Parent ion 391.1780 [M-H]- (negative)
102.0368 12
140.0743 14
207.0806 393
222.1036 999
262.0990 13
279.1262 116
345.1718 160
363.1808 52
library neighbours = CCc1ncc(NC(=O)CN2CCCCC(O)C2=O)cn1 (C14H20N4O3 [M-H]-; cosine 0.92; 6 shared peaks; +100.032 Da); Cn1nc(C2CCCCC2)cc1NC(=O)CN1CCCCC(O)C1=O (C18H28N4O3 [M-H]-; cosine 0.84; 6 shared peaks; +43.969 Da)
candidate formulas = C22H24N4O3 (+1.1 ppm), C20H23F3N4O (+7.3 ppm), C17H22F2N8O (-8.1 ppm); 92 CHNOPSFCl formulas within 10 ppm
formula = C22H24N4O3
smiles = Cn1c(-c2ccc(NC(=O)CN3CCCCC(O)C3=O)cc2)nc2ccccc21
instrument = Bruker timsTOF Pro 2
collision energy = 40 eV
ccs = 207.9
